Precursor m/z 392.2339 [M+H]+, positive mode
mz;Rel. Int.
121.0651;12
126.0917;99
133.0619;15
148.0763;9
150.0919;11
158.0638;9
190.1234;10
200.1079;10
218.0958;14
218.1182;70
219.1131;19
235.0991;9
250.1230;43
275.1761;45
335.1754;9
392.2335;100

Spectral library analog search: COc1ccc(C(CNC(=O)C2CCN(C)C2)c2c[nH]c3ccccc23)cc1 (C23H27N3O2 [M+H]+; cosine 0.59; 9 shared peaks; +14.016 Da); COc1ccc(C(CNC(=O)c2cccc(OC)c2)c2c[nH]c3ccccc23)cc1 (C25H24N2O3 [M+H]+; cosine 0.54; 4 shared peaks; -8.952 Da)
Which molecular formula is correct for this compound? C24H29N3O2
Give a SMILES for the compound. CCC1NCCC1C(=O)NCC(c1ccc(OC)cc1)c1c[nH]c2ccccc12
Which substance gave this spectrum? 2-ethyl-N-[2-(1H-indol-3-yl)-2-(4-methoxyphenyl)ethyl]pyrrolidine-3-carboxamide
Instrument: Bruker timsTOF Pro 2
Energy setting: 20/40/60 eV combined
Collision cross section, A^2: 202.4
